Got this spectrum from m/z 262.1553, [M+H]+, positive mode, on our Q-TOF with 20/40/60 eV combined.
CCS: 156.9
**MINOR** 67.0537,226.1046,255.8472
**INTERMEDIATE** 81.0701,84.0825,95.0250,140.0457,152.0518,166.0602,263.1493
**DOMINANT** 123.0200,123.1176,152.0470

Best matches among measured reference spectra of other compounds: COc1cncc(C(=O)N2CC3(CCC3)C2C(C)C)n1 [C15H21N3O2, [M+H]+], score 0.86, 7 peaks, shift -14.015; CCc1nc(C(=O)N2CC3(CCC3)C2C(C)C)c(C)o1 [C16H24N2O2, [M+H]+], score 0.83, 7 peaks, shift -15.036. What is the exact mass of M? 261.1477. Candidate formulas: C14H19N3O2 (+1.1 ppm), C13H24ClNO2 (-5.9 ppm), C9H19F4N3O (+6.1 ppm); 8 CHNOPSFCl formulas within 10 ppm. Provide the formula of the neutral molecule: C14H19N3O2. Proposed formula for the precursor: C14H20N3O2+. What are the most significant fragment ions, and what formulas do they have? 152.0470 C6H6N3O2+; 123.1176 C9H15+; 123.0200 C5H3N2O2+. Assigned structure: C1CCC12CN(C(=O)c1ccc(=O)[nH]n1)C2C(C)C.
